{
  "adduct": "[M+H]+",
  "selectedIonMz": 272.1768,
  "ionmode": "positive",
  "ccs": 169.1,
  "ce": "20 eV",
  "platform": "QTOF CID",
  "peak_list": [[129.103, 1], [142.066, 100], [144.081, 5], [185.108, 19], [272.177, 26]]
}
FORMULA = C16H21N3O
PRECURSOR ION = C16H22N3O+
FRAGMENTS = 185.108 C12H13N2+, 144.081 C10H10N+, 142.066 C10H8N+
SMILES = CC(C)NC(=O)CN(C)Cc1ccc2ncccc2c1
